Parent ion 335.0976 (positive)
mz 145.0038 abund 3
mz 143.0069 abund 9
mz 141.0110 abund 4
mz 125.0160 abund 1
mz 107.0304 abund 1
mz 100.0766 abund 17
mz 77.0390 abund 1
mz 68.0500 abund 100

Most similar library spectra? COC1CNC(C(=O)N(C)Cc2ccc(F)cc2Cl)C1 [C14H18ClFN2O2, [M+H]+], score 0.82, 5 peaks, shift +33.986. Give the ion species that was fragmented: [M+H]+. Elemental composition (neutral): C14H17ClF2N2O3. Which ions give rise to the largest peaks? 100.0766 C5H10NO+, 68.0500 C4H6N+. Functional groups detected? amide; methoxy; secondary amine; benzene ring; pyrrolidine; aryl chloride. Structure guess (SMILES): COC1CNC(C(=O)NCc2cc(Cl)ccc2OC(F)F)C1. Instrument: Bruker timsTOF Pro 2. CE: 60 eV. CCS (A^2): 173.3.
